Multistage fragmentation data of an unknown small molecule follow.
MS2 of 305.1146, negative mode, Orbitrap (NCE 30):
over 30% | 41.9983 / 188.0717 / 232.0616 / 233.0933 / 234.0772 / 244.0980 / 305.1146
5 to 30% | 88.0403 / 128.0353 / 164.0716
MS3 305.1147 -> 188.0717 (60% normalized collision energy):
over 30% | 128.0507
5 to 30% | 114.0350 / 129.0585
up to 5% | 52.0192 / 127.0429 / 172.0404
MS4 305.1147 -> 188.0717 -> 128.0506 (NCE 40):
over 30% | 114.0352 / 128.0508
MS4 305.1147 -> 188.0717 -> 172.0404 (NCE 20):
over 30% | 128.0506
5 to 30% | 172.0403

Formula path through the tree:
C15H17N2O5- -(C4H7NO3)-> C11H10NO2- -(C2H4O2)-> C9H6N-
C15H17N2O5- -(C4H7NO3)-> C11H10NO2- -(CH4)-> C10H6NO2-
{"adduct": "[M-H]-", "formula": "C15H18N2O5", "smiles": "COC(=O)c1ccc2c(c1)CCC(NC(=O)C(C)O)C(=O)N2"}
